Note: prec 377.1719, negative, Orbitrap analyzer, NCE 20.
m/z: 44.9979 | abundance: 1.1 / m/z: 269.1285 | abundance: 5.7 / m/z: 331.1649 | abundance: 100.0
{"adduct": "[M+HCOO]-", "candidate_formulas": "C18H24N2O4 (+0.3 ppm), C13H25ClN6O2 (+2.8 ppm), C19H20N6 (-3.8 ppm), C19H25FN2S (+4.4 ppm); 19 CHNOPSFCl formulas within 5 ppm", "formula": "C18H24N2O4", "fragments": "331.1649 C18H23N2O4-, 269.1285 C16H17N2O2-", "rdbe": "8", "groups": "amide; alcohol; methoxy; benzene ring; indole", "smiles": "c12ccc(OC)cc1[nH]c(C(=O)NCC1(OCCO)CCCC1)c2"}
